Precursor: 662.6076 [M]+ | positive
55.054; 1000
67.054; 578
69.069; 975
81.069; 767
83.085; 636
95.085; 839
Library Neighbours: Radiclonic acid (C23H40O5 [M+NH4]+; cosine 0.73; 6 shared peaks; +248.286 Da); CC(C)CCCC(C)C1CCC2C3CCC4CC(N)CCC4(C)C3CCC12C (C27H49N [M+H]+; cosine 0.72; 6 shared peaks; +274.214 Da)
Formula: C42H80NO4+
Fragments: 95.085 C7H11+; 83.085 C6H11+; 81.069 C6H9+; 69.069 C5H9+; 67.054 C5H7+; 55.054 C4H7+
Smiles: CCCCCCCCC=CCCCCCCCC(=O)OCC(C[N+](C)(C)C)OC(=O)CCCCCCCC=CCCCCCCCC
Name: 2,3-di(octadec-9-enoyloxy)propyl-trimethylazanium
Instrument: Orbitrap ID-X
Collision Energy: NCE 60
